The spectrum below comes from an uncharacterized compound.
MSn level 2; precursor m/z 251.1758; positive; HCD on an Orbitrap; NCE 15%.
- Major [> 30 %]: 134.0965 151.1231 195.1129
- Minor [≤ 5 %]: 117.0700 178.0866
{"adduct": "[M+H]+", "neutral_mass": "250.1681", "precursor_ion": "C14H23N2O2+", "neutral_losses": "C4H8 (butene) to 195.1129; C5H8O2 (C5H8O2 (Boc group as isobutene + CO2)) to 151.1231", "formula": "C14H22N2O2", "smiles": "CC(C)(C)OC(=O)NC(CN)Cc1ccccc1"}
